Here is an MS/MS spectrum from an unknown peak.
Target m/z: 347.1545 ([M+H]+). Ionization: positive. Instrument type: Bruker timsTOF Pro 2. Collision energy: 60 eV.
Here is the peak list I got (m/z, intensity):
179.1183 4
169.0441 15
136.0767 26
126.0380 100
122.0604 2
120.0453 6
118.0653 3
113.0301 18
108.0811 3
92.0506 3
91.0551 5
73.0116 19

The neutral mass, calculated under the [M+H]+ assumption, is 347.1545 - 1.0073 = 346.1472 Da.
Formula: C17H22N4O2S, +2.5 ppm, RDBE 9 (one of 69 candidates at 10 ppm).
Main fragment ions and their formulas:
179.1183 C10H15N2O+, loss of C7H8N2OS
169.0441 C7H9N2OS+, loss of C10H14N2O
136.0767 C8H10NO+, loss of C9H13N3OS
126.0380 C6H8NS+, loss of C11H15N3O2
120.0453 C7H6NO+, loss of C10H17N3OS
118.0653 C8H8N+, loss of C9H15N3O2S
113.0301 C5H7NS+, loss of C12H16N3O2
Structural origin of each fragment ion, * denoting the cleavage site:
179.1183 *N1CCN(c2ccccc2O)CC1
169.0441 *C(=O)NCCc1ncc(C)s1
126.0380 *CCc1ncc(C)s1
113.0301 *Cc1ncc(C)s1
Answer: C17H22N4O2S, C1CN(c2ccccc2O)CCN1C(=O)NCCc1ncc(C)s1
